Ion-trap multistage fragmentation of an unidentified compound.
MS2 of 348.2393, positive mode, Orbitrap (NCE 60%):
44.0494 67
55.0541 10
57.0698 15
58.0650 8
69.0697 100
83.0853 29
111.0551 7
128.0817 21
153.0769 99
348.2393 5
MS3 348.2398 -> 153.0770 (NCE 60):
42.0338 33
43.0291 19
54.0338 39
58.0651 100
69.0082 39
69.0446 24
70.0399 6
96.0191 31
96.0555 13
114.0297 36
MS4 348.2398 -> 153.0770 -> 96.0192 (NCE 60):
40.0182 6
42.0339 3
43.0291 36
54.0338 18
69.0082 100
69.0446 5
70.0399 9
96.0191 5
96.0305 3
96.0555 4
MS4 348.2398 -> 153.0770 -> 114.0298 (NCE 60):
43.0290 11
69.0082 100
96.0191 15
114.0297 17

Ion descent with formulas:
C18H30N5O2+ -(C12H21NO)-> C6H9N4O+ -(C3H7N)-> C3H2N3O+
Adduct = [M+H]+
Formula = C18H29N5O2
Smiles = CN(Cc1nnc2n1CCN(C)C2=O)C(=O)CC1CCC(C)(C)CC1
